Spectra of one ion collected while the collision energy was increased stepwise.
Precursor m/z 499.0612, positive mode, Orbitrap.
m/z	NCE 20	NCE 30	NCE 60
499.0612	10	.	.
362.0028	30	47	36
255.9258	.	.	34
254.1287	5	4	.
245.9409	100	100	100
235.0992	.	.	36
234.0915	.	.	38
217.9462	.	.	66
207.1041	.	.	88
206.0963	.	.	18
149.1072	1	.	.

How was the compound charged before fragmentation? [M+H]+. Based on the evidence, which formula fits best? C22H19IN4O2. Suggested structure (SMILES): Cc1ccc(C2Nc3ccc(I)cc3C(=O)N2NC(=O)c2ccncc2)c(C)c1.
